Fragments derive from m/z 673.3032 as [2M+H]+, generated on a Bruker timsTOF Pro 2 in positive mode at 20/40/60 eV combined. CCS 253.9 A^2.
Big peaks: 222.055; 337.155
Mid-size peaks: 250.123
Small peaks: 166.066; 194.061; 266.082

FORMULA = C20H20N2O3
SMILES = CC1(C)CN(C(=O)c2ccc3noc(-c4ccccc4)c3c2)CCO1
